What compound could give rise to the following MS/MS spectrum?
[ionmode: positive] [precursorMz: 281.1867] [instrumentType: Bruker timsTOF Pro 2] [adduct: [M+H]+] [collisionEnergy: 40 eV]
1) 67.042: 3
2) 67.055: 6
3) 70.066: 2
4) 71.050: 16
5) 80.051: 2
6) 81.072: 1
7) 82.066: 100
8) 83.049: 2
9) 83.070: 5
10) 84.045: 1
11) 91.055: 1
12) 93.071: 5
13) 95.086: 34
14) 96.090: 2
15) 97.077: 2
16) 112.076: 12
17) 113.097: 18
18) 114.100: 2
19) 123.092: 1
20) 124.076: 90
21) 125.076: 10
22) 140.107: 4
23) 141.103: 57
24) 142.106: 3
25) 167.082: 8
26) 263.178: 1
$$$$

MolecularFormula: C15H24N2O3. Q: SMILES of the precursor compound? CCC1OCCCC1C(=O)NCCc1c(C)noc1C.
